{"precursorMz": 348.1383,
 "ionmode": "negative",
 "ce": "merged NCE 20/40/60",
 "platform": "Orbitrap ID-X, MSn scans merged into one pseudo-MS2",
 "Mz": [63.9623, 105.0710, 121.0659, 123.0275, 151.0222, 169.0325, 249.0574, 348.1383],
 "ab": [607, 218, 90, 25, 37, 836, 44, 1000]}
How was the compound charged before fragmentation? [M-H]-. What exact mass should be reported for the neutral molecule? 349.1460. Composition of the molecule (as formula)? C17H23N3O3S. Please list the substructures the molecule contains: sulfonamide; benzene ring; pyrazole. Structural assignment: c1cc(C)cc(S(=O)(=O)Nc2cnn(CC3CCOCC3)c2)c1C.
